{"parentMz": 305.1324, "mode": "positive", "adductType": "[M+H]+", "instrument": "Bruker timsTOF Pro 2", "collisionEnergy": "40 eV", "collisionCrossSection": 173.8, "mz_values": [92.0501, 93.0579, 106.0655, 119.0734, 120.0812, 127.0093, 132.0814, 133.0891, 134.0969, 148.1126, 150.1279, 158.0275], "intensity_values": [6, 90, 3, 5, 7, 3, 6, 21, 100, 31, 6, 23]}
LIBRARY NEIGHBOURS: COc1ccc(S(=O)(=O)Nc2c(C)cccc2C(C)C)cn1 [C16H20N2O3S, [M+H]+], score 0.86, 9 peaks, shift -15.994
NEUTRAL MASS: 304.1245
CANDIDATE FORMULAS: C24H16 (-0.3 ppm), C16H20N2O2S (+1.9 ppm), C15H22ClFO3 (+3.2 ppm); 42 CHNOPSFCl formulas within 10 ppm
FORMULA: C16H20N2O2S
FRAGMENTS: 148.1126 C10H14N+; 134.0969 C9H12N+; 93.0579 C6H7N+
SMILES: Cc1ccncc1S(=O)(=O)N(C)c1ccc(C(C)C)cc1
NAME: N,4-dimethyl-N-[4-(propan-2-yl)phenyl]pyridine-3-sulfonamide
